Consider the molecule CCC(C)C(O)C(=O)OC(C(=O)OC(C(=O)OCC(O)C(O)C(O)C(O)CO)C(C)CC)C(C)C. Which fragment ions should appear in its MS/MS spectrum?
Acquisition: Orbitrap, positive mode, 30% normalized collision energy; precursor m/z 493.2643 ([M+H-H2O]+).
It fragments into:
```text
87.0801|100
159.1378|56
165.0757|43
69.0696|43
129.0544|38
147.0650|19
73.0645|16
69.0333|15
173.1536|14
111.0437|13
83.0489|13
261.1331|10
45.0334|10
```
